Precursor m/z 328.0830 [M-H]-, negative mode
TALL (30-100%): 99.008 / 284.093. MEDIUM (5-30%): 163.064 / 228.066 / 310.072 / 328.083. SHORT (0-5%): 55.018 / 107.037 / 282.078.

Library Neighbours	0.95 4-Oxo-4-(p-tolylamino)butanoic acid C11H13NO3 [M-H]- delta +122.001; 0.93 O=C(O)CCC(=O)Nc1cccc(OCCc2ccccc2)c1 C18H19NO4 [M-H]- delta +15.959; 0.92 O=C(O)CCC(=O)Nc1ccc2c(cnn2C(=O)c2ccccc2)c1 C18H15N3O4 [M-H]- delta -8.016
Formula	C17H15NO6
Precursor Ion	C17H14NO6-
Groups	carboxylic acid, amide, benzene ring
Smiles	O1COc2cc(Oc3ccc(NC(=O)CCC(=O)O)cc3)ccc21
Name	4-[4-(1,3-benzodioxol-5-yloxy)anilino]-4-oxobutanoic acid
Instrument	Orbitrap ID-X
Collision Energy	NCE 30%
